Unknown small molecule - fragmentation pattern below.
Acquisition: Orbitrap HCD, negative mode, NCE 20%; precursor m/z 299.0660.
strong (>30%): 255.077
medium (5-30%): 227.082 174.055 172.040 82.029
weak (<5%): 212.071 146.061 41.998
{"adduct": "[M-H]-", "formula": "C15H12N2O5", "smiles": "Cc1ocnc1C(=O)NCc1c(C(=O)O)oc2ccccc12"}
